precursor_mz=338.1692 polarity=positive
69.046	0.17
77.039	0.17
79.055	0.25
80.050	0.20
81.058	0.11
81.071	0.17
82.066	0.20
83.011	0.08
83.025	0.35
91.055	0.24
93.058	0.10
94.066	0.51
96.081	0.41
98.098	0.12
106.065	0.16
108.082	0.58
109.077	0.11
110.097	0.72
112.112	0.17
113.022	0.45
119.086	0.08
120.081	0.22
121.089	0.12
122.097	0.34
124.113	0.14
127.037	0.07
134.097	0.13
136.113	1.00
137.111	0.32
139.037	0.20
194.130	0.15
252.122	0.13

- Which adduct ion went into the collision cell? [M+H]+
- Formulas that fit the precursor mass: C14H22F3N3O3 (+1.8 ppm), C10H24N7O4P (-2.4 ppm), C10H21F2N9S (+3.1 ppm), C19H28ClNS (-3.5 ppm); 37 CHNOPSFCl formulas within 10 ppm
- Molecular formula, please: C14H22F3N3O3
- Assign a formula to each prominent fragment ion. 113.022 C3H4F3O+; 110.097 C7H12N+; 96.081 C6H10N+
- Anyone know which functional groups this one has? alcohol; tertiary amine; piperidine; trifluoromethyl
- Tentative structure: CC1(c2nc(C)no2)CCN(CC(O)COCC(F)(F)F)CC1
- Instrument: Bruker timsTOF Pro 2
- Collision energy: 60 eV
- Collision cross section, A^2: 174.2
